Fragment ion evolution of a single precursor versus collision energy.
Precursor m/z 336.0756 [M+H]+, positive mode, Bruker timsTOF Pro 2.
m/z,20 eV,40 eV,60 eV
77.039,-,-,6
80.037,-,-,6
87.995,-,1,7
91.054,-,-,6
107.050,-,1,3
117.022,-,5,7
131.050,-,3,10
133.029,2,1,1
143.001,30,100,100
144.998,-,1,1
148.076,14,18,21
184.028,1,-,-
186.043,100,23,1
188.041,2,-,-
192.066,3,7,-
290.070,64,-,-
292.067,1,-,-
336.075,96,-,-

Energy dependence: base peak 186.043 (C7H9ClN3O+) at low CE -> 143.001 (C5H4ClN2O+) at high CE.
FRAGMENTS	290.070 C14H13ClN3O2+; 186.043 C7H9ClN3O+; 148.076 C9H10NO+; 143.001 C5H4ClN2O+; 131.050 C9H7O+
FORMULA	C15H14ClN3O4
SMILES	Cn1ncc(Cl)c1C(=O)N1CCOc2ccccc2C1C(=O)O
NAME	4-(4-chloro-1-methyl-1H-pyrazole-5-carbonyl)-2,3,4,5-tetrahydro-1,4-benzoxazepine-5-carboxylic acid
